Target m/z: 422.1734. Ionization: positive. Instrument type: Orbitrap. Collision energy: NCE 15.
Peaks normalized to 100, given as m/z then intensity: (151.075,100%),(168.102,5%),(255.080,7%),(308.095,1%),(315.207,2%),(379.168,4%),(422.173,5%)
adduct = [M+H]+
neutral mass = 421.1671
precursor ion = C20H28N3O5S+
fragments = 255.080 C11H15N2O3S+, 168.102 C9H14NO2+, 151.075 C9H11O2+
formula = C20H27N3O5S
rdbe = 9
groups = amide, methoxy, sulfonamide, benzene ring, pyrrolidine
smiles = N(Cc1cc(OC)ccc1OC)C(=O)c1[nH]c(C)c(S(=O)(=O)N2CCCC2)c1C
name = N-[(2,5-DIMETHOXYPHENYL)METHYL]-3,5-DIMETHYL-4-(PYRROLIDINE-1-SULFONYL)-1H-PYRROLE-2-CARBOXAMIDE
